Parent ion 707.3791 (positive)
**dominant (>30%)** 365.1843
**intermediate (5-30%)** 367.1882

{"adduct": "[2M+Na]+", "formula": "C20H26N2O3", "precursor_ion": "C40H52N4NaO6+", "fragments": "365.1843 C20H26N2NaO3+", "rdbe": "9", "instrument": "Bruker timsTOF Pro 2", "collision_energy": "40 eV", "ccs": "267.2"}
